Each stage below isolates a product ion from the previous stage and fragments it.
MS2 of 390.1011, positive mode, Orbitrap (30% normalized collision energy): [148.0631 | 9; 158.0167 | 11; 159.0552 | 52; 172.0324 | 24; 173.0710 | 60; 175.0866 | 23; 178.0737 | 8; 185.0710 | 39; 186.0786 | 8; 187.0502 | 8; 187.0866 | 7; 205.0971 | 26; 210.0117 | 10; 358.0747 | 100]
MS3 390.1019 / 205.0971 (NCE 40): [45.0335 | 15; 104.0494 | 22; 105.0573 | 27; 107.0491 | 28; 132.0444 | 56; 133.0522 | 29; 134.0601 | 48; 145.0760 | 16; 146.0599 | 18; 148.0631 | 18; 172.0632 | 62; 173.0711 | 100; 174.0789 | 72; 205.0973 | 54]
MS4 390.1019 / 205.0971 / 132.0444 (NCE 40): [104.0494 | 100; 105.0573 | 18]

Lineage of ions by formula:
C19H18ClFN3O3+, minus C8H5ClFNO gives C11H13N2O2+, minus C3H7NO gives C8H6NO+
{"adduct": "[M+H]+", "formula": "C19H17ClFN3O3", "smiles": "COCc1nc2cc(NC3CCN(c4ccc(F)c(Cl)c4)C3=O)ccc2o1", "name": "1-(3-chloro-4-fluorophenyl)-3-{[2-(methoxymethyl)-1,3-benzoxazol-5-yl]amino}pyrrolidin-2-one"}
